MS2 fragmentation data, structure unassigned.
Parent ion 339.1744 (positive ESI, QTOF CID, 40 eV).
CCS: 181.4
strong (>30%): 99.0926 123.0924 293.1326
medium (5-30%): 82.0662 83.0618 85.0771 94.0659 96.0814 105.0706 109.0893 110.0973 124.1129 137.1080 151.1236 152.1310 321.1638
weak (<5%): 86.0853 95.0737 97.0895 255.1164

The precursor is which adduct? [M+H]+
MONOISOTOPIC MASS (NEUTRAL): 338.1664
Which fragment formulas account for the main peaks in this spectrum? 321.1638 C17H25N2O2S+, 293.1326 C15H21N2O2S+, 152.1310 C9H16N2+, 151.1236 C9H15N2+, 123.0924 C7H11N2+, 110.0973 C7H12N+, 99.0926 C5H11N2+, 85.0771 C4H9N2+
Give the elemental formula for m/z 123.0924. C7H11N2+
Losses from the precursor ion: H2O (water) to 321.1638
What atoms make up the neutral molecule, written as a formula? C17H26N2O3S
RDBE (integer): 6
Propose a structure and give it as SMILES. C1CN(CC2(O)CCC2)CCN1S(=O)(=O)c1ccc(C)cc1C
